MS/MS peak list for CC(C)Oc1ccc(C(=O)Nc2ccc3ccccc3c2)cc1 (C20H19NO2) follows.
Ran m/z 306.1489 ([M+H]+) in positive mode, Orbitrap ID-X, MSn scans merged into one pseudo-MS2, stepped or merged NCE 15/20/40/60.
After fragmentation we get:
mz,intensity,formula
121.0282,100,C7H5O2+
163.0753,66,C10H11O2+
306.1487,64,C20H20NO2+
65.0385,48,C5H5+
111.0439,13,
264.1019,2,C17H14NO2+
